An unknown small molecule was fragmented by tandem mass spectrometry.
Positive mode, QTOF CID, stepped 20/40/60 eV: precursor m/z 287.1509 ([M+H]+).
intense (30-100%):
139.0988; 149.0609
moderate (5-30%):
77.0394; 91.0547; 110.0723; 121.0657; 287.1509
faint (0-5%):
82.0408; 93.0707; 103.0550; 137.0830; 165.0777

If [M+H]+ is correct, the neutral compound is 287.1509 - 1.0073 = 286.1436 Da.
Mass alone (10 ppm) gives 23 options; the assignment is C15H18N4O2, error +2.3 ppm, RDBE 9.
What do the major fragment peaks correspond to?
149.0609 C9H9O2+, loss of C6H10N4
139.0988 C6H11N4+, loss of C9H8O2
121.0657 C8H9O+, loss of C7H10N4O
110.0723 C5H8N3+, loss of C10H11NO2
93.0707 C7H9+, loss of C8H10N4O2
91.0547 C7H7+, loss of C8H12N4O2
77.0394 C6H5+, loss of C9H14N4O2; phenyl
Proposed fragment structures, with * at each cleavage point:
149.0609 *C(=O)c1ccc(C)c(C)c1O
139.0988 *N1CCC(c2nnc[nH]2)C1
121.0657 *c1ccc(C)c(C)c1O
Everything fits Cc1ccc(C(=O)N2CCC(c3nnc[nH]3)C2)c(O)c1C, a C15H18N4O2 molecule.
